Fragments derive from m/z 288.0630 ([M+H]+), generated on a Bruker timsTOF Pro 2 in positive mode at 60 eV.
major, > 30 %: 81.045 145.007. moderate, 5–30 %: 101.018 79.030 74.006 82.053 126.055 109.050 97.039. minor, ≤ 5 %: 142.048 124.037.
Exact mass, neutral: 287.0551. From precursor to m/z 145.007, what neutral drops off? C4H8F3NO. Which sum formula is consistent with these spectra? C8H12F3N3O3S. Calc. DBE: 3. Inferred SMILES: FC(F)(F)C(O)CN(C)S(=O)(=O)c1cn(C)cn1.
